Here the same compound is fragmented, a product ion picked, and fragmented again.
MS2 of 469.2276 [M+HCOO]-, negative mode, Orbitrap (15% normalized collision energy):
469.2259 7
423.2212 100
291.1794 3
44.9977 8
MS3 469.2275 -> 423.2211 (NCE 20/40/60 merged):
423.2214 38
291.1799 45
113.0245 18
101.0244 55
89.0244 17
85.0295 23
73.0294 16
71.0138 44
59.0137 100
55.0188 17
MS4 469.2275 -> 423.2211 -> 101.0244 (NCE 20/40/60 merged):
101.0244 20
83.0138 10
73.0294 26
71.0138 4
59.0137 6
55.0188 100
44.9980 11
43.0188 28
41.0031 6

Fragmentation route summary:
C20H37O12- -(CH2O2)-> C19H35O10- -(C15H30O7)-> C4H5O3-
{"formula": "C19H36O10", "np_class": "Fatty acids; Fatty acyl glycosides", "name": "(2R,3R,4S,5S,6R)-2-octoxy-6-[[(2S,3R,4S,5R)-3,4,5-trihydroxyoxan-2-yl]oxymethyl]oxane-3,4,5-triol", "smiles": "CCCCCCCCOC1OC(COC2OCC(O)C(O)C2O)C(O)C(O)C1O", "main_genus": "Rhodiola"}
